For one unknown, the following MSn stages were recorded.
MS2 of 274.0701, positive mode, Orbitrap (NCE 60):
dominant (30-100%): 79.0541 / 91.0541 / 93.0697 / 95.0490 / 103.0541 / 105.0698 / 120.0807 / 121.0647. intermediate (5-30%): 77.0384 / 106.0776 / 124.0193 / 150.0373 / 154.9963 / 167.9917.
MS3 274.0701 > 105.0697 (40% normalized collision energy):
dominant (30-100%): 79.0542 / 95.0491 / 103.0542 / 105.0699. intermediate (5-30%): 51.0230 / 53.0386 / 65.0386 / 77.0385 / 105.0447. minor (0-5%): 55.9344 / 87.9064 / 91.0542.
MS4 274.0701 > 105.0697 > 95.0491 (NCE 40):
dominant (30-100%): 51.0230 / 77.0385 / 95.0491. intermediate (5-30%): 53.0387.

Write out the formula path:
C15H13FNOS+ -(C7H4FNOS)-> C8H9+
Adduct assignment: [M+H]+. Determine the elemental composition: C15H12FNOS. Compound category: Organoheterocyclic compounds > Benzothiazoles. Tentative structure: Cc1ccc(C)c(-n2sc3cc(F)ccc3c2=O)c1.
